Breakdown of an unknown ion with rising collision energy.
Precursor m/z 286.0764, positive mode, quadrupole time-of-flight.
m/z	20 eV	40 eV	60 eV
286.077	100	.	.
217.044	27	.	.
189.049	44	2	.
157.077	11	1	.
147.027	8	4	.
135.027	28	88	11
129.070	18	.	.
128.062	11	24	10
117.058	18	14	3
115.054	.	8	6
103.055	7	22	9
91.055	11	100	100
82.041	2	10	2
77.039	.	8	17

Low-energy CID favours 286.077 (C13H12N5OS+), whereas high-energy CID favours 91.055 (C7H7+).
Adduct: [M+H-CH3OH]+
Interpreted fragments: 217.044 C11H9N2OS+, 189.049 C10H9N2S+, 135.027 C8H7S+, 103.055 C8H7+, 91.055 C7H7+, 82.041 C3H4N3+, 77.039 C6H5+
From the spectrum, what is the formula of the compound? C14H15N5O2S
Give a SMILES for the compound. COC(CSc1nnc(Cn2cncn2)o1)c1ccccc1
What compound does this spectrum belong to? 2-[(2-methoxy-2-phenylethyl)sulfanyl]-5-[(1H-1,2,4-triazol-1-yl)methyl]-1,3,4-oxadiazole
